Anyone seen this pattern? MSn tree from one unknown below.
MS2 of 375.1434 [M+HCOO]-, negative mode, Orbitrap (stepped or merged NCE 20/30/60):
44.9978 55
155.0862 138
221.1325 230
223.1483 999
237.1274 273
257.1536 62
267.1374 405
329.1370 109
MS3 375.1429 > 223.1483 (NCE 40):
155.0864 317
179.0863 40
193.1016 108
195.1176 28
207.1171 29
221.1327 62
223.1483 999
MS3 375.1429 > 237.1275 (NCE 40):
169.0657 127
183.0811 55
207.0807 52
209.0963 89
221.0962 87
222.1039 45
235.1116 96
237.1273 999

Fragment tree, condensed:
C20H23O7- -(C3H4O7)-> C17H19-
C20H23O7- -(C3H6O6)-> C17H17O-
Question: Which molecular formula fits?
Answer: C19H22O5
Question: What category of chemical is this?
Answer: Prenol lipids / Terpene lactones
Question: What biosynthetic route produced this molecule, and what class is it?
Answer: Terpenoids / Diterpenoids
Question: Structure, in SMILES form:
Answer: C=C1CC23CC1CCC2C1=CC2OC(=O)C(C)(C2O)C1C3C(=O)O
Question: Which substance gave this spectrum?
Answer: 13-Deoxy-Isogibberellic acid
